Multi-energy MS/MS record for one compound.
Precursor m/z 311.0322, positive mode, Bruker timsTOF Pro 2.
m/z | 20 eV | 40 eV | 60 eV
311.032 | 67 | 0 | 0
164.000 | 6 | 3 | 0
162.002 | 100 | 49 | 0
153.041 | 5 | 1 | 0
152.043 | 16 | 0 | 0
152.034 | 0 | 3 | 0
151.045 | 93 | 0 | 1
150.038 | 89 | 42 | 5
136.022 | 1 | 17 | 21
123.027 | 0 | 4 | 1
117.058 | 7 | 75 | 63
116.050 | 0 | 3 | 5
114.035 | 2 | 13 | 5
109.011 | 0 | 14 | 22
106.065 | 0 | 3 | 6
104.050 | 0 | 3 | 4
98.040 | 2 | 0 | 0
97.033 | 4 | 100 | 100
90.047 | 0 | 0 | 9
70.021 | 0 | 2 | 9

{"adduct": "[M+H]+", "fragments": "162.002 C5H5FNO2S+; 151.045 C8H9NS+; 150.038 C8H8NS+; 136.022 C7H6NS+", "formula": "C13H11FN2O2S2", "smiles": "O=S(=O)(c1cncc(F)c1)N1CCSc2ccccc21"}
